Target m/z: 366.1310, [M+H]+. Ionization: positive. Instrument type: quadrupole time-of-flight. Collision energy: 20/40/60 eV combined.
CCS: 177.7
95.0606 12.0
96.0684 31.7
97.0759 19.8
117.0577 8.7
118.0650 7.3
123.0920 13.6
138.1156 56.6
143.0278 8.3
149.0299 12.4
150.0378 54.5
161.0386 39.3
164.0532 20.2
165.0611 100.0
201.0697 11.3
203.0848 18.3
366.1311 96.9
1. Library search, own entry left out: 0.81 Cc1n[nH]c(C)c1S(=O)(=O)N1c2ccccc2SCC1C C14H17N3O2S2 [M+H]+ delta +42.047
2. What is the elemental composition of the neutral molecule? C17H23N3O2S2
3. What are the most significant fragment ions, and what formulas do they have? 165.0611 C9H11NS+; 150.0378 C8H8NS+; 138.1156 C8H14N2+
4. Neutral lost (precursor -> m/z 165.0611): C8H13N2O2S
5. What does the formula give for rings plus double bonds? 8
6. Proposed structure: Cc1nn(C(C)C)c(C)c1S(=O)(=O)N1c2ccccc2SCC1C
